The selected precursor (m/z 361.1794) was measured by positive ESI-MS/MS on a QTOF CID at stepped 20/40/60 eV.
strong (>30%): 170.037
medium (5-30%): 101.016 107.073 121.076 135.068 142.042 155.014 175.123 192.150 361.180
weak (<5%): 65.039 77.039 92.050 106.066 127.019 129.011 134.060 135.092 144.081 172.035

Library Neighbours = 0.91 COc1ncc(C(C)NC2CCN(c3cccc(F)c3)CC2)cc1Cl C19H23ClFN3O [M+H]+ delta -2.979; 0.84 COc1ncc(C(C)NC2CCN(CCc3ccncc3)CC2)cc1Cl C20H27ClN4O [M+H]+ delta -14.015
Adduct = [M+H]+
Candidate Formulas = C19H25ClN4O (+1.2 ppm), C18H25N4O2P (+1.7 ppm), C17H29O6P (+5.4 ppm), C12H19F3N10 (-6.9 ppm); 68 CHNOPSFCl formulas within 10 ppm
Formula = C19H25ClN4O
Fragments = 192.150 C11H18N3+; 175.123 C11H15N2+; 170.037 C8H9ClNO+; 142.042 C7H9ClN+; 121.076 C7H9N2+; 107.073 C7H9N+; 106.066 C7H8N+; 92.050 C6H6N+
Smiles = COc1ncc(C(C)NC2CCN(Cc3ccccn3)CC2)cc1Cl
